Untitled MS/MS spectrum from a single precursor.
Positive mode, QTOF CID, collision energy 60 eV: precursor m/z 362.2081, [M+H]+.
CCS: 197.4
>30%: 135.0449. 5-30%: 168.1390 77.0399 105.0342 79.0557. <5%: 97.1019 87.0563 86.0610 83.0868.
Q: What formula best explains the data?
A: C19H27N3O4
Q: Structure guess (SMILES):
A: O=C(CC1CCCCC1)NCCNC(=O)NCc1ccc2c(c1)OCO2
